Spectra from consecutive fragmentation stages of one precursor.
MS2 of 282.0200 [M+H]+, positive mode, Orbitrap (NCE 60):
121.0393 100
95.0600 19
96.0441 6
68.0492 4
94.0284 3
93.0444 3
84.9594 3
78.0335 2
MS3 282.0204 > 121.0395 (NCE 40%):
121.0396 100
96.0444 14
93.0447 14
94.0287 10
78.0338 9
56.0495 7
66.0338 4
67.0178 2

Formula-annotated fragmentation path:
C12H10Cl2N3O+ -(C6H5Cl2N)-> C6H5N2O+
FORMULA: C12H9Cl2N3O
SMILES: O=C(Nc1cccnc1)Nc1cc(Cl)ccc1Cl
